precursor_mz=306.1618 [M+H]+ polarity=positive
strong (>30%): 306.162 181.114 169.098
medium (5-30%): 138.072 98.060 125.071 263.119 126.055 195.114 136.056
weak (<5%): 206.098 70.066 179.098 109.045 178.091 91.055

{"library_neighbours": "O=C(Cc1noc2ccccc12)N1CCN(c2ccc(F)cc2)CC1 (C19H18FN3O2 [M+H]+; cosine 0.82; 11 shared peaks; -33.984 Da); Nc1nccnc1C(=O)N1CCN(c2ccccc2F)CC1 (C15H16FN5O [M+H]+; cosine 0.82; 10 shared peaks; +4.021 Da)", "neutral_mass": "305.1540", "candidate_formulas": "C16H20FN3O2 (+1.9 ppm), C13H21F2N3O3 (-1.9 ppm), C14H19F4N3 (+9.9 ppm); 20 CHNOPSFCl formulas within 10 ppm", "formula": "C16H20FN3O2", "fragments": "263.119 C14H16FN2O2+; 195.114 C10H15N2O2+; 181.114 C10H14FN2+; 169.098 C8H13N2O2+; 138.072 C8H9FN+; 126.055 C6H8NO2+; 125.071 C6H9N2O+; 98.060 C5H8NO+", "rdbe": "8", "groups": "amide; lactam; aniline nitrogen; benzene ring; piperazine; aryl fluoride", "smiles": "CN1CCC(C(=O)N2CCN(c3ccc(F)cc3)CC2)C1=O", "instrument": "Bruker timsTOF Pro 2", "collision_energy": "20/40/60 eV combined", "ccs": "167.2"}
